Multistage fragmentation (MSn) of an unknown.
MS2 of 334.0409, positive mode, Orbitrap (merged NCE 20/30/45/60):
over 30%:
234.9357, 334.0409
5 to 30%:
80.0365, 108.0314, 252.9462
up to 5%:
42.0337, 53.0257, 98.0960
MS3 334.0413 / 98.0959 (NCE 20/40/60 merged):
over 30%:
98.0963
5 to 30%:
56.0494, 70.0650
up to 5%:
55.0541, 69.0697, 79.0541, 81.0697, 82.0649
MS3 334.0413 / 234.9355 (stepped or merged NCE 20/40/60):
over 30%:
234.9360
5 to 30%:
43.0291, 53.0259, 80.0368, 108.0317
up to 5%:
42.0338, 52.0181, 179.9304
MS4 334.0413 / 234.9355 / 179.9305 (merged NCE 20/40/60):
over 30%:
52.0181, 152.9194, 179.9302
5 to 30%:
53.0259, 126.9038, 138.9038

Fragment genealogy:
C11H17IN3O+, minus C5H5IN2O gives C6H12N+
C11H17IN3O+, minus C6H13N gives C5H4IN2O+, minus C2HNO gives C3H3IN+
Anyone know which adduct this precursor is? [M+H]+
Top-ranked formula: C11H16IN3O
Suggested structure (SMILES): CC1CCCN(C(=O)c2nn(C)cc2I)C1
